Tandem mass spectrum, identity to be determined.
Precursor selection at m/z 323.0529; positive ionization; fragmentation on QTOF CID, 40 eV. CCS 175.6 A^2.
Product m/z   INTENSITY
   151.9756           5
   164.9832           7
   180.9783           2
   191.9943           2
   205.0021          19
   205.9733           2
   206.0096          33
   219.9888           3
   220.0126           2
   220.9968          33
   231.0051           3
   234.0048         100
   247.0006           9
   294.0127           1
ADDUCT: [M+H]+
NEUTRAL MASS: 322.0446
PRECURSOR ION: C14H15N2O3S2+
FRAGMENTS: 247.0006 C11H7N2OS2+; 234.0048 C11H8NOS2+; 231.0051 C11H7N2S2+; 220.9968 C10H7NOS2+; 206.0096 C10H8NS2+; 205.0021 C10H7NS2+
FORMULA: C14H14N2O3S2
RDBE: 9
GROUPS: amide, benzene ring, thiophene, thiazole
SMILES: CCONC(=O)COc1cc2sc(C)nc2c2sccc12
